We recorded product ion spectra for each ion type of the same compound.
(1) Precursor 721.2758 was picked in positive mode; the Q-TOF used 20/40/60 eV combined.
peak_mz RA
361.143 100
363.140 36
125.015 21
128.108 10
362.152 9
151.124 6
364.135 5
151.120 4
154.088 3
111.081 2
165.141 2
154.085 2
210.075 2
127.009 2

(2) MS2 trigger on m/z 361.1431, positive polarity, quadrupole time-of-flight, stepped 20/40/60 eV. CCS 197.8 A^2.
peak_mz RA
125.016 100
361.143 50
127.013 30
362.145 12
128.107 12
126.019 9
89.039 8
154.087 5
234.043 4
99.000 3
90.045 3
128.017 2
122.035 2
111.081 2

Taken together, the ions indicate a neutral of 360.1343 from 721.2758 as [2M+H]+, 360.1358 from 361.1431 as [M+H]+.
{"formula": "C18H21ClN4O2", "fragments": "from the [M+H]+ precursor, 234.043 C11H9ClN3O+, 154.087 C8H12NO2+, 128.107 C7H14NO+, 125.016 C7H6Cl+, 89.039 C7H5+", "smiles": "c1cc(Cl)ccc1Cn1cc(NC(=O)N2CCC3(CCOC3)C2)cn1", "name": "N-{1-[(4-chlorophenyl)methyl]-1H-pyrazol-4-yl}-2-oxa-7-azaspiro[4.4]nonane-7-carboxamide"}
